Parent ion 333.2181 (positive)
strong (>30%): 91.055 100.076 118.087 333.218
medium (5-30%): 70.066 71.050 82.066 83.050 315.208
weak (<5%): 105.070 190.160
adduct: [M+H]+
formula: C19H28N2O3
fragments: 118.087 C5H12NO2+; 100.076 C5H10NO+; 91.055 C7H7+; 83.050 C5H7O+; 82.066 C5H8N+
diagnostic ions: 91.055 = benzyl/tropylium
smiles: O=C(NCC1(O)CCOC1)NCC1(Cc2ccccc2)CCCC1
instrument: Bruker timsTOF Pro 2
collision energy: stepped 20/40/60 eV
ccs: 263.8
